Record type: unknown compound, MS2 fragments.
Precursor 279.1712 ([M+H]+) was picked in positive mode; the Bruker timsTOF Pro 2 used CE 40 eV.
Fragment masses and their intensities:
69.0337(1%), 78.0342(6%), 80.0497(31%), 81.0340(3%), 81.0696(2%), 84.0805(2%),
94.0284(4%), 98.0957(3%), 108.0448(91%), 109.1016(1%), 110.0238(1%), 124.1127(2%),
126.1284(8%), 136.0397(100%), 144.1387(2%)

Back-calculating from [M+H]+, 279.1712 - 1.0073 yields a neutral mass of 278.1639 Da.
10 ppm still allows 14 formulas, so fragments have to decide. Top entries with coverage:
C8H22N8OS +0.7 ppm, 60%
C15H22N2O3 +3.2 ppm, 100%
C13H19FN6 -5.7 ppm, 61%
C10H23ClN6O +6.2 ppm, 47%
C9H23N6O2P +6.9 ppm, 21%
The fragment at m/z 136.0397 argues against C13H19FN6, since only C15H22N2O3 gives a fit, namely C7H6NO2+.
Fragments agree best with C15H22N2O3, which has 6 rings plus double bonds and a +3.2 ppm error.
Fragment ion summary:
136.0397 C7H6NO2+, loss of C8H17NO
126.1284 C8H16N+, loss of C7H7NO3
108.0448 C6H6NO+, loss of C9H17NO2
94.0284 C5H4NO+, loss of C10H19NO2
81.0340 C5H5O+, loss of C10H18N2O2
80.0497 C5H6N+, loss of C10H17NO3
78.0342 C5H4N+, loss of C10H19NO3
Our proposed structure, C1CC1c1ocnc1C(=O)N1CCCC(CC)(CO)C1, matches the formula C15H22N2O3.
